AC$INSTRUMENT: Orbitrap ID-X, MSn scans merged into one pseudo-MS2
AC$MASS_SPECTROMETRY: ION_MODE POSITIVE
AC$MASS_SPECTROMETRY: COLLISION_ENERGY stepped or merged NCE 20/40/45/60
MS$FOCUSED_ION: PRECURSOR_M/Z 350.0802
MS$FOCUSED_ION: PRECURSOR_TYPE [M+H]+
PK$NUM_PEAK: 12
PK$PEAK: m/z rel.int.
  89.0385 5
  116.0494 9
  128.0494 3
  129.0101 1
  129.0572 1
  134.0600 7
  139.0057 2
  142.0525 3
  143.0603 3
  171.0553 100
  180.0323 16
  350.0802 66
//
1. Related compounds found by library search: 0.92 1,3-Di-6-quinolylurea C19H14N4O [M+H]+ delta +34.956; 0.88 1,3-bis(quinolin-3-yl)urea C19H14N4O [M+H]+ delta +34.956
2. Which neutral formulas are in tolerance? C17H12N5O2P (+0.2 ppm), C18H12ClN5O (-0.3 ppm), C10H18F2NO8P (-2.5 ppm), C11H18ClF2NO7 (-3.0 ppm), C8H12F5N7OS (-4.3 ppm); 50 CHNOPSFCl formulas within 5 ppm
3. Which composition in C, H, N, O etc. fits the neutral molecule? C18H12ClN5O
4. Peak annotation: 180.0323 C8H7ClN3+; 171.0553 C10H7N2O+; 142.0525 C9H6N2+; 128.0494 C9H6N+
5. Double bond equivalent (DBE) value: 15
6. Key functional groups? amide; benzene ring; pyridine; aryl chloride
7. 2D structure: O=C(Nc1cccc2ncccc12)c1ncn(-c2ccc(Cl)cc2)n1
